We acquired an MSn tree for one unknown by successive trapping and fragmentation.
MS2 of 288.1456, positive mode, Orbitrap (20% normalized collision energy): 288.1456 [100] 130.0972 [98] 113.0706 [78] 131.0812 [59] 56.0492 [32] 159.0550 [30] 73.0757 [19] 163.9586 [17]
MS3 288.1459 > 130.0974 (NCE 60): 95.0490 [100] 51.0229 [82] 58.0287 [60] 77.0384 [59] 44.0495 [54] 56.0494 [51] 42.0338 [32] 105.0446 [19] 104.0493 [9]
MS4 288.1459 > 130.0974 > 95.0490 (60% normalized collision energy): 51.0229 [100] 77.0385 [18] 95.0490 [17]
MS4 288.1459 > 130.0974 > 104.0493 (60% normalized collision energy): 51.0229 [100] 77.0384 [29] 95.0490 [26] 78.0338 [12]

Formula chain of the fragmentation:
C14H18N5O2+ -(C9H6N2O)-> C5H12N3O+
The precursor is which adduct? [M+H]+. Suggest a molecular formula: C14H17N5O2. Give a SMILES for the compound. CNC(=O)NC1CN(C(=O)Cc2ccc3cn[nH]c3c2)C1.
